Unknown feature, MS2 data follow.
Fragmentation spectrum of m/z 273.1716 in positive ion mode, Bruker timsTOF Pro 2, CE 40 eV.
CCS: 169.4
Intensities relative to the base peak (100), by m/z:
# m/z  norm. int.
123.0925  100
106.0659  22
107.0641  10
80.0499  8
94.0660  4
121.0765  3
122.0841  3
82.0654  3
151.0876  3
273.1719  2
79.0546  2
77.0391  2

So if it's [M+H]+, the molecule itself is 273.1716 - 1.0073 = 272.1643 Da.
How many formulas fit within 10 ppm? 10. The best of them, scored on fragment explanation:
C12H21FN4O2 -1.9 ppm, 92%
C15H20N4O +2.2 ppm, 92%
C8H17FN10 +7.9 ppm, 92%
Candidates C15H20N4O and C8H17FN10 explain the spectrum equally; C15H20N4O is correct (+2.2 ppm, RDBE 8).
Fragment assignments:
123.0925 C7H11N2+, loss of C8H10N2O
121.0765 C7H9N2+, loss of C8H12N2O
106.0659 C7H8N+, loss of C8H13N3O
94.0660 C6H8N+, loss of C9H13N3O
80.0499 C5H6N+, loss of C10H15N3O
Structural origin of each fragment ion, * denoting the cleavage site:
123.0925 *Cc1c(C)nn(C)c1C
121.0765 *NC(C)c1ccncc1
106.0659 *C(C)c1ccncc1
94.0660 *C(*)c1ccncc1
Matched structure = N-[1-(pyridin-4-yl)ethyl]-2-(1,3,5-trimethyl-1H-pyrazol-4-yl)acetamide, C15H20N4O, Cc1nn(C)c(C)c1CC(=O)NC(C)c1ccncc1
